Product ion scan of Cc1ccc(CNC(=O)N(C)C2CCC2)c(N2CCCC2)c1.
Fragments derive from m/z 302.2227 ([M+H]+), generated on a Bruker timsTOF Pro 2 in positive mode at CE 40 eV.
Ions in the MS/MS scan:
105.0705 3% "C8H9+"
112.0765 3% "C6H10NO+"
120.0813 3% "C8H10N+"
132.0813 5% "C9H10N+"
162.1284 14% "C11H16N+"
172.1126 3% "C12H14N+"
174.1285 100% "C12H16N+"
Collision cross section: 176.6
